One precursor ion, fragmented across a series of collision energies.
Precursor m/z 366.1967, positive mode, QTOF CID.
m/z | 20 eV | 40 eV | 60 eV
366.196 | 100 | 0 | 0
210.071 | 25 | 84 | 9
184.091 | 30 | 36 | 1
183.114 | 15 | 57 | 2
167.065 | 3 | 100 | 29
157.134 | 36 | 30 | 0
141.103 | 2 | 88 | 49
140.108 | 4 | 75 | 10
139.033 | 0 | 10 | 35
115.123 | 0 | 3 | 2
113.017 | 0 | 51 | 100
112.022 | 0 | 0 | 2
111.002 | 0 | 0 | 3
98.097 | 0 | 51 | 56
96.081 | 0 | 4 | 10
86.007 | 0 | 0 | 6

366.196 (C17H28N5O2S+) is most intense at low collision energy but is overtaken by 113.017 (C4H5N2S+) at high collision energy.
{"adduct": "[M+H]+", "formula": "C17H27N5O2S", "name": "3-[(1-acetylpiperidin-3-yl)methyl]-1-[1-(1,3-thiazol-2-yl)piperidin-4-yl]urea", "smiles": "CC(=O)N1CCCC(CNC(=O)NC2CCN(c3nccs3)CC2)C1"}
